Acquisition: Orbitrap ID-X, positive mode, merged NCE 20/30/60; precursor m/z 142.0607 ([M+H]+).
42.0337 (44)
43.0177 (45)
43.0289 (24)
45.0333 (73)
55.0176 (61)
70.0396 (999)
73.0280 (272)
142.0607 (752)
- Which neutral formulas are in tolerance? C5H7N3O2 (-2.9 ppm)
- Which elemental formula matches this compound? C5H7N3O2
- What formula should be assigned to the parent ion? C5H8N3O2+
- Which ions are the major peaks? 73.0280 C3H5O2+, 70.0396 C2H4N3+, 45.0333 C2H5O+
- Which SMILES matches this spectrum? O=C(O)CCn1ccnn1
